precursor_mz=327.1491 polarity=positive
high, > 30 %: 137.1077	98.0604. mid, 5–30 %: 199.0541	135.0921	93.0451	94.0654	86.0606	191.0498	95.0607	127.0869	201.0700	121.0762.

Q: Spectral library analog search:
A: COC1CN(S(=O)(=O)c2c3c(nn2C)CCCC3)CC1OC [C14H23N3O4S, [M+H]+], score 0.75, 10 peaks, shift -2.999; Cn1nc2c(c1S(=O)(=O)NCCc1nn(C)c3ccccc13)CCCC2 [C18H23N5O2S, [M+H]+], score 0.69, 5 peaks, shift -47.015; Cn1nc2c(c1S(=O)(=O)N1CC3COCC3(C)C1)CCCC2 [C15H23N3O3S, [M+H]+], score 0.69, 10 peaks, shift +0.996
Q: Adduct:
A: [M+H]+
Q: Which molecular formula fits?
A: C14H22N4O3S
Q: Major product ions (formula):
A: 199.0541 C8H11N2O2S+; 137.1077 C8H13N2+; 98.0604 C5H8NO+
Q: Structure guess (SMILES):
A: O=S(=O)(c1c2c(nn1C)CCCC2)N1CCOC2CNCC21
Q: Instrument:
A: Bruker timsTOF Pro 2
Q: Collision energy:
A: 40 eV
Q: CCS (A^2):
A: 180.5
